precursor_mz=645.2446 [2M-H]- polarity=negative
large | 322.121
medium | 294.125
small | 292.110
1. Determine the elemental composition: C18H17N3O3
2. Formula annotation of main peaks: 322.121 C18H16N3O3-; 294.125 C17H16N3O2-; 292.110 C17H14N3O2-
3. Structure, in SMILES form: O=C1COc2ncc(C(=O)N3CCC(c4ccccc4)C3)cc2N1
4. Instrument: Bruker timsTOF Pro 2
5. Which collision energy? stepped 20/40/60 eV
6. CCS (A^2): 253.3
